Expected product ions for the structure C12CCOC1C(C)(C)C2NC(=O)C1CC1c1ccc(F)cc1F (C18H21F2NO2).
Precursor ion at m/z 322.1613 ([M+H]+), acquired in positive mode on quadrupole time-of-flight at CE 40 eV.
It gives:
mass:
95.0866,97.0654,125.0969,127.0364,133.0456,142.1228,151.0361,153.0516,161.0397,163.0363,181.0466
norm. int.:
3,4,12,14,38,4,9,100,7,71,98
